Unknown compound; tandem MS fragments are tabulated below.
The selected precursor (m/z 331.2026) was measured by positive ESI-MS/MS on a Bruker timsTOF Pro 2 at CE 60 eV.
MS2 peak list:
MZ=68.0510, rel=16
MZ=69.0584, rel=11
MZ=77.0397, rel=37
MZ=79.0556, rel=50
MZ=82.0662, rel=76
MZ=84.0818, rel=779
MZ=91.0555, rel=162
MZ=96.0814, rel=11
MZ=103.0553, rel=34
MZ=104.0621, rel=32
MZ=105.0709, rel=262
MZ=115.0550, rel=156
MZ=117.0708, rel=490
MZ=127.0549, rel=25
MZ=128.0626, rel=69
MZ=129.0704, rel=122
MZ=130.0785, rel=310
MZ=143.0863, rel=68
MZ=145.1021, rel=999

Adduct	[M+H]+
Formula	C19H26N2O3
Smiles	CC1(NCC(=O)O)CCN(C(=O)Cc2ccc3c(c2)CCCC3)C1
